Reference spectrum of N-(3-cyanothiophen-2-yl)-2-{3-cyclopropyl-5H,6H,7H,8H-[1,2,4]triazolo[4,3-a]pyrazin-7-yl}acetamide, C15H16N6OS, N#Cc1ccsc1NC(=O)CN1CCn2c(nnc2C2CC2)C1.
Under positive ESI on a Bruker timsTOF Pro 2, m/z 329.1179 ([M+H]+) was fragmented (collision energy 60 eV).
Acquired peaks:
**Strong [30-100%]** 68.0498 [C4H6N+] 94.0651 122.0720 [C6H8N3+] 124.0875 [C6H10N3+] 133.0772 [C8H9N2+] 136.0874 [C7H10N3+] 137.0171 [C6H5N2S+] 149.0827 [C7H9N4+] 163.0989 [C8H11N4+] 164.1053
**Medium [5-30%]** 121.0766 [C7H9N2+] 134.0788
CCS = 170.1
